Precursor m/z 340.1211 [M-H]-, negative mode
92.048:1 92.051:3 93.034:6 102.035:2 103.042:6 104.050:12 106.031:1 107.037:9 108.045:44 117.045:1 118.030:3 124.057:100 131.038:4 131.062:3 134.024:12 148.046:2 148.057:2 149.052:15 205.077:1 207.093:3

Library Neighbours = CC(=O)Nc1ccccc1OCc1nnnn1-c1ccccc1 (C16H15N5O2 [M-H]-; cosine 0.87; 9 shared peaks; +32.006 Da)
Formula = C17H16FN5O2
Fragments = 134.024 C7H4NO2-; 108.045 C6H6NO-; 104.050 C7H6N-
Smiles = CC(=O)Nc1ccccc1OCc1nnnn1-c1cc(C)ccc1F
Instrument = Bruker timsTOF Pro 2
Collision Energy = 60 eV
Ccs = 168.9
